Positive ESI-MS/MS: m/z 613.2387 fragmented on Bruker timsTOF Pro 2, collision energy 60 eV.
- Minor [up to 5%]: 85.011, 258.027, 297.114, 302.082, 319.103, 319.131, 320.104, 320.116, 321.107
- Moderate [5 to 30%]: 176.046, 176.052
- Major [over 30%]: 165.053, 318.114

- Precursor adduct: [2M+Na]+
- Provide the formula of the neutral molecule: C15H21NO3S
- What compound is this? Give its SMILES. CC(C)(CC(=O)O)CC(=O)N1CCCC1c1cccs1
